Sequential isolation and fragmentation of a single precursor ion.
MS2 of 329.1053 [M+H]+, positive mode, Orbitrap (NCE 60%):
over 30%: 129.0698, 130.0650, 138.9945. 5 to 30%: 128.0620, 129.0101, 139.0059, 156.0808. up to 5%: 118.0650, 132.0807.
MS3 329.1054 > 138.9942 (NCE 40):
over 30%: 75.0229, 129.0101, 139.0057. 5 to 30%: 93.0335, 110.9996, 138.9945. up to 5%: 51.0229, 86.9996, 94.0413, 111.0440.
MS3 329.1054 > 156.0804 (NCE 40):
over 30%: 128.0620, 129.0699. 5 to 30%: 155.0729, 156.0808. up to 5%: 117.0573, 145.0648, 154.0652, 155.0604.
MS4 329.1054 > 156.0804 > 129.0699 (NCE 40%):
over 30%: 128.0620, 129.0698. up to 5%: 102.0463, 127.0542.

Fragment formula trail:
C18H18ClN2O2+ -(C11H14N2O)-> C7H4ClO+
C18H18ClN2O2+ -(C7H8ClNO2)-> C11H10N+ -(CHN)-> C10H9+
- What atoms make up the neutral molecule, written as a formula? C18H17ClN2O2
- What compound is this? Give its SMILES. O=C(NC(CO)Cc1c[nH]c2ccccc12)c1ccc(Cl)cc1
